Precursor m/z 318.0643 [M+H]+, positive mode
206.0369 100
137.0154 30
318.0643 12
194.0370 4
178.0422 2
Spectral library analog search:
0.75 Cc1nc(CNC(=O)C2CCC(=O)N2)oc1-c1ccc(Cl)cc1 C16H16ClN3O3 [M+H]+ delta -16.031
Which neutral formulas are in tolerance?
C15H12ClN3O3 (+1.0 ppm), C8H18Cl2N5O2P (-1.6 ppm), C11H5F2N9O (-4.7 ppm); 31 CHNOPSFCl formulas within 5 ppm
From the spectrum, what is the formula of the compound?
C15H12ClN3O3
What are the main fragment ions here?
206.0369 C11H9ClNO+, 194.0370 C10H9ClNO+
Q: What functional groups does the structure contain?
amide; benzene ring; aryl chloride
Deduced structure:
c1(C)nc(CNC(=O)c2cnco2)oc1-c1ccc(Cl)cc1
Which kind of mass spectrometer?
Orbitrap ID-X
CE:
20% (normalized)
